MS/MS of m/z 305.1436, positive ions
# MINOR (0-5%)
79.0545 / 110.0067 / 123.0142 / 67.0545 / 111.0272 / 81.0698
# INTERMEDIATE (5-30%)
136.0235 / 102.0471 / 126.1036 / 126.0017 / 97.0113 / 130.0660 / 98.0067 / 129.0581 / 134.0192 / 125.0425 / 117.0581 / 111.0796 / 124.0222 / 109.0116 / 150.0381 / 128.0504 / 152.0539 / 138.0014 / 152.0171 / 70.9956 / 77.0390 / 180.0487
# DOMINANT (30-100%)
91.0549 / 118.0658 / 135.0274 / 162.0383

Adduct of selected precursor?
[M+H]+
Calculate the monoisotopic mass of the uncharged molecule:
304.1358
Formulas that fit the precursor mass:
C15H20N4OS (+1.8 ppm), C14H22ClFN2O2 (+3.1 ppm), C13H22FN2O3P (+3.7 ppm), C17H21ClN2O (+6.8 ppm); 31 CHNOPSFCl formulas within 10 ppm
From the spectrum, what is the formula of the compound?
C15H20N4OS
Label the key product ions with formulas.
162.0383 C9H8NS+; 136.0235 C7H6NS+; 135.0274 C8H7S+; 126.1036 C6H12N3+; 126.0017 C5H4NOS+
2D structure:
c1nc(C2CCCC2)c(C(=O)Nc2c(C)c(C)nn2C)s1
Name:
4-cyclopentyl-N-(1,3,4-trimethyl-1H-pyrazol-5-yl)-1,3-thiazole-5-carboxamide
Instrument:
Bruker timsTOF Pro 2
Energy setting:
60 eV
Collision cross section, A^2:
177.8
